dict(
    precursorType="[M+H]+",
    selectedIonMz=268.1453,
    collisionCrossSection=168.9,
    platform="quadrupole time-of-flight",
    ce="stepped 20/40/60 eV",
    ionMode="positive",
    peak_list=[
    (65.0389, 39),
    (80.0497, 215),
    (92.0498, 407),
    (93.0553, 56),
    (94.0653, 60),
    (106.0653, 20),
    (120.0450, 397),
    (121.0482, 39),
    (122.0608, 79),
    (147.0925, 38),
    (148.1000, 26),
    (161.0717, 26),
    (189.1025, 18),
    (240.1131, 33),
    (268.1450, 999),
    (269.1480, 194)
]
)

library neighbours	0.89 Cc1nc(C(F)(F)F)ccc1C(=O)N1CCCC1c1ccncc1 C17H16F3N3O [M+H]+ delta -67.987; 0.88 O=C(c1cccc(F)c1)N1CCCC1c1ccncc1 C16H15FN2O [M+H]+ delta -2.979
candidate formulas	C8H19ClFN7 (+2.1 ppm), C16H17N3O (+3.2 ppm), C8H21N5O3S (+5.7 ppm), C11H17F4N3 (+8.1 ppm); 12 CHNOPSFCl formulas within 10 ppm
formula	C16H17N3O
smiles	c1(C)ccc(C(=O)N2CCCC2c2ccncc2)cn1
